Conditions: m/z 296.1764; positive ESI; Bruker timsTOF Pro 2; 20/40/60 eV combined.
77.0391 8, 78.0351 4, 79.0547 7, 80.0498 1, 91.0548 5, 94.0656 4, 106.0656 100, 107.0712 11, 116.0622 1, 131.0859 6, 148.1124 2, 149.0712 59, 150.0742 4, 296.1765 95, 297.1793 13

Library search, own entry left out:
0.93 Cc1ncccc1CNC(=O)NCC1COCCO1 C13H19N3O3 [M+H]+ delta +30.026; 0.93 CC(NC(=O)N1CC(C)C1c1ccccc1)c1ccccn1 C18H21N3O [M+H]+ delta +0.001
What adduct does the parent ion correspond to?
[M+H]+
Chemical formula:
C18H21N3O
Peak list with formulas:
149.0712 C8H9N2O+, 106.0656 C7H8N+, 77.0391 C6H5+
Structure, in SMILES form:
Cc1ccncc1CNC(=O)NCC1CC1c1ccccc1
